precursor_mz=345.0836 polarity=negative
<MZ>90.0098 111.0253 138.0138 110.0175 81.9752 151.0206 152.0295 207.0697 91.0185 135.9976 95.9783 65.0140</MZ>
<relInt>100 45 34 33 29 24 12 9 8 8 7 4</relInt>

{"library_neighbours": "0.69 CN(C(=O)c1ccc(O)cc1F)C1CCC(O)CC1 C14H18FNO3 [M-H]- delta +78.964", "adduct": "[M-H]-", "neutral_mass": "346.0900", "candidate_formulas": "C21H12F2N2O (-2.6 ppm), C16H15FN4O2S (+2.6 ppm), C21H15FN2S (-9.0 ppm); 102 CHNOPSFCl formulas within 10 ppm", "formula": "C16H15FN4O2S", "precursor_ion": "C16H14FN4O2S-", "fragments": "151.0206 C8H4FO2-, 135.9976 C5H2N3S-, 111.0253 C6H4FO-, 91.0185 C6H3O-", "smiles": "Cc1nsc(N2CCN(C(=O)c3ccc(O)cc3F)CC2)c1C#N", "instrument": "Bruker timsTOF Pro 2", "collision_energy": "60 eV", "ccs": "183.8"}
